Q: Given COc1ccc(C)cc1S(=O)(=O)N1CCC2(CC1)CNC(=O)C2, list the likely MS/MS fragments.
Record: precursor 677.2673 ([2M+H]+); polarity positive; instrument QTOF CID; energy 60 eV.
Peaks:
(91.0551, 26), (93.0710, 16), (137.0608, 19), (137.1083, 16), (153.1018, 14), (185.0274, 100)
CCS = 253.6
